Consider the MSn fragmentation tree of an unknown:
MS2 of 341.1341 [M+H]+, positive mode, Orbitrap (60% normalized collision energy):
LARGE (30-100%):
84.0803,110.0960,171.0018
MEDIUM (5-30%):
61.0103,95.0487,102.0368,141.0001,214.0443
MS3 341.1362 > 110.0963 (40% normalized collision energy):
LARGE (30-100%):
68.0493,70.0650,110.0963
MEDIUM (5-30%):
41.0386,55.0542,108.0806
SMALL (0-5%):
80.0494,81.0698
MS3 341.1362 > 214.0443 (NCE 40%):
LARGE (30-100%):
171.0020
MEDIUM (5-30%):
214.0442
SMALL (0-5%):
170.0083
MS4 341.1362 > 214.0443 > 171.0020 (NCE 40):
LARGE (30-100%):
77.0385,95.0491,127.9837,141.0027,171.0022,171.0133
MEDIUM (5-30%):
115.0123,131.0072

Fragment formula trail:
C16H25N2O2S2+ -(C9H13NO2S2)-> C7H12N+
1. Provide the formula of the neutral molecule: C16H24N2O2S2
2. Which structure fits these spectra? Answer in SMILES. N1(CC2CSCCCN2S(=O)(=O)c2ccccc2)CCCC1
